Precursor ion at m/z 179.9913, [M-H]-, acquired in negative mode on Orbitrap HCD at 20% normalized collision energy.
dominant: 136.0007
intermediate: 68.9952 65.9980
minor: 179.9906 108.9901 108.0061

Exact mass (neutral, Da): 180.9987
Formula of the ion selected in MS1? C5HF3NO3-
Give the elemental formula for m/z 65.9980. C3NO-
What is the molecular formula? C5H2F3NO3
Groups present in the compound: carboxylic acid, trifluoromethyl
Structure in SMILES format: O=C(O)c1coc(C(F)(F)F)n1
